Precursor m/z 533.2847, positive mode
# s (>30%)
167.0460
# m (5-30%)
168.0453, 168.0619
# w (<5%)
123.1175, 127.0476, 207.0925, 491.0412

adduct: [2M+H]+
neutral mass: 266.1379
formula: C12H18N4O3
fragments: 167.0460 C7H7N2O3+
rdbe: 6
name: 1-(4,6-dimethoxypyrimidine-5-carbonyl)-1,4-diazepane
smiles: COc1ncnc(OC)c1C(=O)N1CCCNCC1
instrument: Bruker timsTOF Pro 2
collision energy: 60 eV
